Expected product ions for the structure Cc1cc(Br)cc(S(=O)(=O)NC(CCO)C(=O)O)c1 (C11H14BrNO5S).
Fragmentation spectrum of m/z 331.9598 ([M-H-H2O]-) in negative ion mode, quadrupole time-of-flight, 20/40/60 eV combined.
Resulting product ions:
productMz = [78.918,182.981,232.927,273.954,331.959]
rel_int = [0.69,0.02,0.44,0.75,1.00]
annotation = ["Br-","","C7H6BrO2S-","C9H9BrNO2S-","C11H11BrNO4S-"]
CCS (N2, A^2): 174.3
